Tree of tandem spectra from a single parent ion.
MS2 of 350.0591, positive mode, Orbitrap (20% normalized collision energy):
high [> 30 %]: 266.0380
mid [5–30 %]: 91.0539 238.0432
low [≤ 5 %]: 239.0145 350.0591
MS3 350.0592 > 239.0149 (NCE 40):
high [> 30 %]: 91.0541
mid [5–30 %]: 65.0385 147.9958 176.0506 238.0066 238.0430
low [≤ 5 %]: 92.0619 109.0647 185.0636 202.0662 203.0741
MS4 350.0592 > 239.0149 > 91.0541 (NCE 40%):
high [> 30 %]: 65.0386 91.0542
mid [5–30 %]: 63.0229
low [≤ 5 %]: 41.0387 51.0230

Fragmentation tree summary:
C17H14ClFNO4+ -(C3H10ClNO)-> C14H4FO3+
Q: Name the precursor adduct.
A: [M+H]+
Q: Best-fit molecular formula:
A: C17H13ClFNO4
Q: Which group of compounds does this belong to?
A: Benzenoids > Benzene and substituted derivatives > 2-phenoxypropionic acid esters
Q: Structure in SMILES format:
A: C#CCOC(=O)C(C)Oc1ccc(Oc2ncc(Cl)cc2F)cc1
Q: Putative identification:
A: Clodinafop-Propargyl
